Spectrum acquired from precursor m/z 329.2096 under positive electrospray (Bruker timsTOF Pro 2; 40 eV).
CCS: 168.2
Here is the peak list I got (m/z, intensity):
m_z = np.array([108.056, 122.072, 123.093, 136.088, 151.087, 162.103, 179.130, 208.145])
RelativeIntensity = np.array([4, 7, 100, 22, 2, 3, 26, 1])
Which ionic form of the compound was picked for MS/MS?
[M+H]+
exact_mass_neutral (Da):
328.2012
Any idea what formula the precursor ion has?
C17H25N6O+
What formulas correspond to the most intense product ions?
179.130 C9H15N4+, 162.103 C9H12N3+, 136.088 C7H10N3+, 123.093 C7H11N2+, 122.072 C6H8N3+, 108.056 C5H6N3+
Formula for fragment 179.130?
C9H15N4+
Which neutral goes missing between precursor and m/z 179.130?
C8H10N2O
Molecular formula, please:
C17H24N6O
Which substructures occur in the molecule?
amide; aniline nitrogen; pyrazole
Connectivity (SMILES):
Cc1nn(C)c(C)c1CC(=O)N1CCCN(c2cccnn2)CC1
